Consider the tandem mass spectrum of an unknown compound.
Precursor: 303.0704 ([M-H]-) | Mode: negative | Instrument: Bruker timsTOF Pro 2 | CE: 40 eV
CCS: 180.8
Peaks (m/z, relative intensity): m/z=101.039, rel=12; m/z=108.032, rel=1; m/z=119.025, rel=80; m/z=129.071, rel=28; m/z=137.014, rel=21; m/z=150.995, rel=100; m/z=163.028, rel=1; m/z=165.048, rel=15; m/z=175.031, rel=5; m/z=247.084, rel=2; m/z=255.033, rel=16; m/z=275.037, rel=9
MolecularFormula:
C16H14ClFN2O
Structure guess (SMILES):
O=C(Nc1ccncc1F)C1(c2ccc(Cl)cc2)CCC1
